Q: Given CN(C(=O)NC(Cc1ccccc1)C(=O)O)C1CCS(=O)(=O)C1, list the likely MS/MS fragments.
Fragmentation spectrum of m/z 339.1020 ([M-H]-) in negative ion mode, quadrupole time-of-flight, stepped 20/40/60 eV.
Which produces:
+++, > 30 %	147.045 [C9H7O2-]; 164.072 [C9H10NO2-]; 190.051 [C10H8NO3-]
++, 5–30 %	91.055 [C7H7-]; 103.055 [C8H7-]; 221.093 [C11H13N2O3-]; 339.102 [C15H19N2O5S-]
CCS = 190.3
